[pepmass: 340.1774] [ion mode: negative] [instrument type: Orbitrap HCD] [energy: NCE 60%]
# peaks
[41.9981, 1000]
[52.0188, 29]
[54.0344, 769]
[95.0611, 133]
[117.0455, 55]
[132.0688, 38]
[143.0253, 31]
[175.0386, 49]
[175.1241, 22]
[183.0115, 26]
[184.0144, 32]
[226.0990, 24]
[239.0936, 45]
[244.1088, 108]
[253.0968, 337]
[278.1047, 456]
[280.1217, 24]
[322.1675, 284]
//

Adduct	[M-H]-
Formula	C18H23N5O2
Fragments	322.1675 C18H20N5O-, 278.1047 C15H12N5O-, 244.1088 C13H14N3O2-, 175.0386 C8H5N3O2-, 117.0455 C7H5N2-, 95.0611 C5H7N2-, 54.0344 C3H4N-, 41.9981 CNO-
Rdbe	10
Smiles	Cc1cc(C(=O)Nc2ccc(C(N)=O)c(N3CCCCC3)c2)n(C)n1
